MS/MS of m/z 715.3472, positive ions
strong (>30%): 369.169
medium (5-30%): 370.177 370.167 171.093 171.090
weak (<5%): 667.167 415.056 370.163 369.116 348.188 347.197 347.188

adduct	[2M+Na]+
neutral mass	346.1794
formula	C21H22N4O
fragments	369.169 C21H22N4NaO+; 171.093 C11H11N2+; 171.090 C9H12N2Na+
rdbe	13
smiles	Cc1nn(-c2ccccc2)cc1CNc1ccc2c(c1)CCCC(=O)N2
name	7-{[(3-methyl-1-phenyl-1H-pyrazol-4-yl)methyl]amino}-2,3,4,5-tetrahydro-1H-1-benzazepin-2-one
instrument	Bruker timsTOF Pro 2
collision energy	40 eV
ccs	286.4
